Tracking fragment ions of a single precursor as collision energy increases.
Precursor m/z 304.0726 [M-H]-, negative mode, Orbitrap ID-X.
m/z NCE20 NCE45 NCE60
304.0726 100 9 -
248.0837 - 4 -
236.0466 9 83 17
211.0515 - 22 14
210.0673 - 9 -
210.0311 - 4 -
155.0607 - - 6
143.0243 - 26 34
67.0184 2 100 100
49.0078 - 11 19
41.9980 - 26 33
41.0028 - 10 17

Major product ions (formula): 236.0466 C13H6N3O2-, 49.0078 C4H-, 41.9980 CNO-
Give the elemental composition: C17H11N3O3
What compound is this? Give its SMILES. O=C(Nc1cccc(-c2nc3ncccc3o2)c1)c1ccco1
